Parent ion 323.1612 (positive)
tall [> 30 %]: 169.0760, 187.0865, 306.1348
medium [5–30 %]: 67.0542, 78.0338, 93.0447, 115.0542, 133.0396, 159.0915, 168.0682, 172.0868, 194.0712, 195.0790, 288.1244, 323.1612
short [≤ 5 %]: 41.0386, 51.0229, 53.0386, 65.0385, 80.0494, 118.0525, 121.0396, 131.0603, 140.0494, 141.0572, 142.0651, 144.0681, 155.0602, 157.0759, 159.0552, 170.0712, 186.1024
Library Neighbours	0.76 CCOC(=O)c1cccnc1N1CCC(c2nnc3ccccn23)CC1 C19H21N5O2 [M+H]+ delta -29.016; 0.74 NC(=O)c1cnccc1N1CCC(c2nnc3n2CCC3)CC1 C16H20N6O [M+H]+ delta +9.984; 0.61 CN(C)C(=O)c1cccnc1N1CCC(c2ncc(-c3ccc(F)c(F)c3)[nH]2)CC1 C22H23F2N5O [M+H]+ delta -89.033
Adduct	[M+H]+
Formula	C17H18N6O
Fragments	306.1348 C17H16N5O+, 288.1244 C17H14N5+, 187.0865 C11H11N2O+, 172.0868 C10H10N3+, 169.0760 C11H9N2+, 168.0682 C11H8N2+, 78.0338 C5H4N+, 67.0542 C5H7+
Neutral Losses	H3N (ammonia) to 306.1348
Smiles	NC(=O)c1cnccc1N1CCC(c2nnc3ccccn23)CC1
Instrument	Orbitrap ID-X, MSn scans merged into one pseudo-MS2
Collision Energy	stepped or merged NCE 20/30/40/60
